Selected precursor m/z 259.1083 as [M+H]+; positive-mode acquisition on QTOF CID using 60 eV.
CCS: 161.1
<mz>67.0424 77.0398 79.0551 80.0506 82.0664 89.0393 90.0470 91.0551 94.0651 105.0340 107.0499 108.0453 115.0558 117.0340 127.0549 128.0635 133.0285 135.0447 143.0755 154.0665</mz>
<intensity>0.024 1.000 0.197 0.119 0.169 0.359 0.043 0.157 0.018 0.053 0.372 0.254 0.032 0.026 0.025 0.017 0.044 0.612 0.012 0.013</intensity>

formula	C14H14N2O3
smiles	C(=O)(NCc1cccc(C(=O)O)c1)c1cccn1C
name	3-{[(1-methyl-1H-pyrrol-2-yl)formamido]methyl}benzoic acid
